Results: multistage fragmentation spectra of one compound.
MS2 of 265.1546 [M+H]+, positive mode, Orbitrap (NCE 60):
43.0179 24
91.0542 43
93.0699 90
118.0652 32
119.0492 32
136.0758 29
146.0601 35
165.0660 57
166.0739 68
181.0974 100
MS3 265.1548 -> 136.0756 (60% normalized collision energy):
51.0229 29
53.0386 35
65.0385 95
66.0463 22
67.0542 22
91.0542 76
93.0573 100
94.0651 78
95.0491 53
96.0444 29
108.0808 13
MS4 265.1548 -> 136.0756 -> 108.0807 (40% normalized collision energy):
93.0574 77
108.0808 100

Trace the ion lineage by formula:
C14H21N2O3+ -(C6H11NO2)-> C8H10NO+ -(CO)-> C7H10N+
1. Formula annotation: C14H20N2O3
2. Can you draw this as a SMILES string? CC(C)c1cc(C(=O)NC2(C)CCOC2)cc(=O)[nH]1
